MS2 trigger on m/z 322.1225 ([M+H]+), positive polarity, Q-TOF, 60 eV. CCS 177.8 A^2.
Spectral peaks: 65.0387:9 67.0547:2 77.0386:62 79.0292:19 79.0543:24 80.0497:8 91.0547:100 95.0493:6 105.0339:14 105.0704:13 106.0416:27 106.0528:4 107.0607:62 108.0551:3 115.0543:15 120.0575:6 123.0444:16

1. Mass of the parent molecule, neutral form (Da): 321.1147
2. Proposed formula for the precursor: C15H20N3O3S+
3. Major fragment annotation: 107.0607 C6H7N2+; 106.0416 C5H4N3+; 91.0547 C7H7+; 79.0543 C6H7+; 77.0386 C6H5+
4. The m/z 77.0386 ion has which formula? C6H5+
5. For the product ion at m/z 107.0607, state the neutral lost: C9H13NO3S
6. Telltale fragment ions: 77.0386 = phenyl
7. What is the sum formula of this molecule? C15H19N3O3S
8. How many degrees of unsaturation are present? 8
9. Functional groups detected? sulfonamide, benzene ring
10. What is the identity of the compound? 4-ethoxy-3-methyl-N-[1-(pyrazin-2-yl)ethyl]benzene-1-sulfonamide
11. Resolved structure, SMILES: CCOc1ccc(S(=O)(=O)NC(C)c2cnccn2)cc1C
